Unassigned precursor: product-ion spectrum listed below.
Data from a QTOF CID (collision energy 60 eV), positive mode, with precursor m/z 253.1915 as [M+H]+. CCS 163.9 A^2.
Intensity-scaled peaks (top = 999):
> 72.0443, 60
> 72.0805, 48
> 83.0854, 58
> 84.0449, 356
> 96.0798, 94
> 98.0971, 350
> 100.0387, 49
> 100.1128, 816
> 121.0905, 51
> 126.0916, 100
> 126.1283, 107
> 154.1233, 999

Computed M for [M+H]+: 253.1915 - 1.0073 = 252.1842
Neutral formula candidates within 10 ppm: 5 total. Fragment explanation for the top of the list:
C7H24N8S -1.0 ppm, 43%
C14H24N2O2 +1.8 ppm, 98%
C11H25FN2O3 -2.8 ppm, 30%
C7H21FN8O +7.9 ppm, 45%
In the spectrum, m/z 154.1233 is attributed to C9H16NO+ from C14H24N2O2, which C7H21FN8O cannot reproduce.
Result: C14H24N2O2 explains the most MS/MS signal at +1.8 ppm, RDBE 4.
The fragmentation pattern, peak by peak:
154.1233 C9H16NO+, loss of C5H9NO
126.1283 C8H16N+, loss of C6H9NO2
126.0916 C7H12NO+, loss of C7H13NO
100.1128 C6H14N+, loss of C8H11NO2
98.0971 C6H12N+, loss of C8H13NO2
96.0798 C6H10N+, loss of C8H15NO2
84.0449 C4H6NO+, loss of C10H19NO
Likely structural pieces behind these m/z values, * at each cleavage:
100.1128 *N1CCC(C)(C)C1
98.0971 *N1CCC(C)(C)C1
96.0798 *N1CCC(C)(C)C1
Annotation: CC(C)N1CC(C(=O)N2CCC(C)(C)C2)CC1=O, C14H24N2O2
